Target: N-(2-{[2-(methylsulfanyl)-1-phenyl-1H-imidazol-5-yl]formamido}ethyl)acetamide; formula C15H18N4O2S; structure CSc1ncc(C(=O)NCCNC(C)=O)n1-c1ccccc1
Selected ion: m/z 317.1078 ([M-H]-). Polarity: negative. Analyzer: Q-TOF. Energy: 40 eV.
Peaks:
302.0836 / 9, 275.1024 / 12, 232.0454 / 8, 154.0102 / 9, 135.0922 / 31, 129.0556 / 8, 97.9940 / 100, 92.0499 / 10
CCS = 185.6
